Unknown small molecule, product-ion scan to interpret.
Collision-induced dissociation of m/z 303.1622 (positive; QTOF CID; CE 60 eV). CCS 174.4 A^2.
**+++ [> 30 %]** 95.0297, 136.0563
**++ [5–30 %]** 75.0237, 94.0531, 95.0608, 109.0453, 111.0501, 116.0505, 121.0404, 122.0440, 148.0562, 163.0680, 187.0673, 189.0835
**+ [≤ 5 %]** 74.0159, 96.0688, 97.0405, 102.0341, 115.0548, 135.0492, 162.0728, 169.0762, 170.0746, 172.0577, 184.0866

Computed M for [M+H]+: 303.1622 - 1.0073 = 302.1549
Mass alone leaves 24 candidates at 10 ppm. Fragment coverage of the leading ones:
C13H20F2N4O2 -1.7 ppm, 81%
C16H19FN4O +2.1 ppm, 91%
C14H24FN2O2P -3.4 ppm, 79%
C9H16F2N10 +7.2 ppm, 82%
A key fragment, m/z 121.0404, matches C6H5N2O+ derived from C16H19FN4O and has no counterpart in C9H16F2N10.
Scoring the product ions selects C16H19FN4O (mass error +2.1 ppm, RDBE 9).
Interpreting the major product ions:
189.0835 C11H10FN2+, loss of C5H10N2O
187.0673 C11H8FN2+, loss of C5H12N2O
121.0404 C6H5N2O+, loss of C10H15FN2
109.0453 C7H6F+, loss of C9H14N4O; fluorobenzyl
95.0608 C5H7N2+, loss of C11H13FN2O
95.0297 C6H4F+, loss of C10H16N4O
94.0531 C5H6N2+, loss of C11H14FN2O
Product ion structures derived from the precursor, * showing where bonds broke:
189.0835 *c1c(C)nn(-c2ccccc2F)c1C
187.0673 *c1c(C)nn(-c2ccccc2F)c1C
95.0608 *c1c(C)nn(*)c1C
95.0297 *c1ccccc1F
Conclusion: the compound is C=C(C)CNC(=O)Nc1c(C)nn(-c2ccccc2F)c1C, formula C16H19FN4O.
